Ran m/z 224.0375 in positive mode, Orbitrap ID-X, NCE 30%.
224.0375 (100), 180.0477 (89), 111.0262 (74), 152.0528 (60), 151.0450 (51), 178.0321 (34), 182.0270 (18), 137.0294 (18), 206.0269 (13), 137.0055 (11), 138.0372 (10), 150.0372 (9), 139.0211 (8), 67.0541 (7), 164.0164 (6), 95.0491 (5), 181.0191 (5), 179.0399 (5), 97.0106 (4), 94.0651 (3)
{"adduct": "[M+H]+", "candidate_formulas": "C10H9NO3S (-0.4 ppm), C8H11F2NS2 (+0.6 ppm), C8H3F2N5O (-1.5 ppm), C7H7F2NO5 (+4.5 ppm), C10H7ClFN3 (-4.6 ppm); 6 CHNOPSFCl formulas within 5 ppm", "formula": "C10H9NO3S", "neutral_losses": "CO2 (carbon dioxide) to 180.0477", "smiles": "Cc1nc(-c2cc(C(=O)O)oc2C)cs1"}
